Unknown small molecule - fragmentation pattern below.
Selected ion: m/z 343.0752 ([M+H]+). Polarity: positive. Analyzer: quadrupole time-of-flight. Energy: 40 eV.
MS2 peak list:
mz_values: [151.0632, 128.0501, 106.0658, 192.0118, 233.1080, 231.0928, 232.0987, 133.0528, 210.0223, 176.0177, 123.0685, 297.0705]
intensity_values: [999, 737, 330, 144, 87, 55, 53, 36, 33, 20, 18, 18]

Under [M+H]+, neutral M equals 343.0752 - 1.0073 = 342.0679 Da.
Taking C17H14N2O4S from the 111 candidates at 10 ppm (+1.4 ppm error, RDBE 12).
Fragment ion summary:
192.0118 C9H6NO2S+, loss of C8H9NO2
151.0632 C8H9NO2+, loss of C9H6NO2S
133.0528 C8H7NO+, loss of C9H8NO3S
128.0501 C9H6N+, loss of C8H9NO4S
106.0658 C7H8N+, loss of C10H7NO4S
Each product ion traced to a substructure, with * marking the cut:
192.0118 *S(=O)(=O)c1cccc2cccnc12
151.0632 *Nc1cccc(CC(=O)O)c1
133.0528 *Nc1cccc(CC(*)=O)c1
128.0501 *c1cccc2cccnc12
The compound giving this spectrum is 2-[3-(quinoline-8-sulfonamido)phenyl]acetic acid, C17H14N2O4S, SMILES O=C(O)Cc1cccc(NS(=O)(=O)c2cccc3cccnc23)c1.
